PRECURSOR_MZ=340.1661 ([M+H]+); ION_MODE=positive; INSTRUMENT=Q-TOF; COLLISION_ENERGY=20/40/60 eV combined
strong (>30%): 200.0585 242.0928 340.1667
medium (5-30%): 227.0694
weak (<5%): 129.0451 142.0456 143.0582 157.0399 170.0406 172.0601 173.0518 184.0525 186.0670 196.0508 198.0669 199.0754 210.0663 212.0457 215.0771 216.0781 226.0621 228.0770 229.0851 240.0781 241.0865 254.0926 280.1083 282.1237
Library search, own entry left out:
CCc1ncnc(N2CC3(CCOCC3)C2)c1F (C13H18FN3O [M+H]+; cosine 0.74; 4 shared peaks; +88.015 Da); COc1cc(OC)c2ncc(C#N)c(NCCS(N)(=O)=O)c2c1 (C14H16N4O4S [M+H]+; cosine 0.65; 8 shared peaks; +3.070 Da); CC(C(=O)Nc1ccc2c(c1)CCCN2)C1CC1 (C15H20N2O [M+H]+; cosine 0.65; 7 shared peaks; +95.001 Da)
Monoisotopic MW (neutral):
339.1583
Which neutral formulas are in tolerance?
C14H24F3N3OS (-1.2 ppm), C19H21N3O3 (+1.6 ppm), C17H23F2N3S (+2.2 ppm), C16H28ClF2NS (-3.2 ppm), C12H26N3O6P (+8.6 ppm); 44 CHNOPSFCl formulas within 10 ppm
Neutral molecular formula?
C19H21N3O3
Inferred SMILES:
c1(C#N)cnc2c(OC)cc(OC)cc2c1N1CCC2OCCC2C1
